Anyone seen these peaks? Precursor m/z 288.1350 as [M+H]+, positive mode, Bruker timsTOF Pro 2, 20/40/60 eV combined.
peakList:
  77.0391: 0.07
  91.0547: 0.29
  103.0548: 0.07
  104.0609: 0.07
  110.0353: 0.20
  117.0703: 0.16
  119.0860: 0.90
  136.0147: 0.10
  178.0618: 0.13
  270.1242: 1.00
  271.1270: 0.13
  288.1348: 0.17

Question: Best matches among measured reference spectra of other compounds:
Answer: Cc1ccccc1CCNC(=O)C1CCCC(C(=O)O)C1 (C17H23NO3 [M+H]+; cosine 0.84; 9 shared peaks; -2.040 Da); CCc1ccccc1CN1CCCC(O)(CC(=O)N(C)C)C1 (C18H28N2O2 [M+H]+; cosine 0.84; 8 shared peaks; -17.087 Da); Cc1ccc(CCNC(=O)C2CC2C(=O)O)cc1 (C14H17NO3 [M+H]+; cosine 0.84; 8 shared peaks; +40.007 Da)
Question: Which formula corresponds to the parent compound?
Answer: C15H17N3O3
Question: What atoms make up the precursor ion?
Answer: C15H18N3O3+
Question: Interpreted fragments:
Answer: 270.1242 C15H16N3O2+, 119.0860 C9H11+, 117.0703 C9H9+, 110.0353 C4H4N3O+, 91.0547 C7H7+
Question: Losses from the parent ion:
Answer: H2O (water) to 270.1242
Question: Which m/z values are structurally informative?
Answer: 91.0547 = benzyl/tropylium, 77.0391 = phenyl
Question: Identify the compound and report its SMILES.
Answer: Cc1ccccc1C(C)CC(=O)Nc1cc(C(=O)O)n[nH]1
